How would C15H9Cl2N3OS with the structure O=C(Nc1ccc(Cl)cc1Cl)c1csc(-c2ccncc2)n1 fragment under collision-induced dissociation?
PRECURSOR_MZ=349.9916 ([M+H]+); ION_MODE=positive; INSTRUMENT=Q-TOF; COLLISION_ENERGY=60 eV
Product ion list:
Abundant (over 30%): 105.0456; 79.0426 [C5H5N+]; 118.0532; 129.0452
Less abundant (5 to 30%): 162.0254 [C8H6N2S+]; 123.0145; 161.0171 [C8H5N2S+]
Low abundance (up to 5%): 111.0142
CCS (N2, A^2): 187.2
